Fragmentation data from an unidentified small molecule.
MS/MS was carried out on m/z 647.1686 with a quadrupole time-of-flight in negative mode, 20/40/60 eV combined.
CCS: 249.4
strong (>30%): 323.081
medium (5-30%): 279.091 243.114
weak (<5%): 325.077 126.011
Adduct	[2M-H]-
Formula	C15H17ClN2O4
Groups	carboxylic acid, amide, lactam, benzene ring, aryl chloride
Smiles	O=C(CN1CCCCCC1=O)Nc1cc(Cl)cc(C(=O)O)c1
